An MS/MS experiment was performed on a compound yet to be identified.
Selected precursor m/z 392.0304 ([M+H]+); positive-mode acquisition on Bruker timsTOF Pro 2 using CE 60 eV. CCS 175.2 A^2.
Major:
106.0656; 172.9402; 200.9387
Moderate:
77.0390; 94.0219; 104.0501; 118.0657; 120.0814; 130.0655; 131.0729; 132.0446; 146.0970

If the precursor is [M+H]+, then M = 392.0304 - 1.0073 = 391.0231 Da.
Allowing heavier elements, C18H15BrFNO3 fits at +3.0 ppm (RDBE 11).
Assign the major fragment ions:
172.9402 C6H3BrF+, loss of C12H13NO3
130.0655 C9H8N+, loss of C9H8BrFO3
106.0656 C7H8N+, loss of C11H8BrFO3
94.0219 C6H3F+, loss of C12H13BrNO3
77.0390 C6H5+, loss of C12H11BrFNO3; phenyl
This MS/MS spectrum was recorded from O=C(OCC1CC(=O)N(c2ccccc2)C1)c1cccc(F)c1Br, which has the formula C18H15BrFNO3.
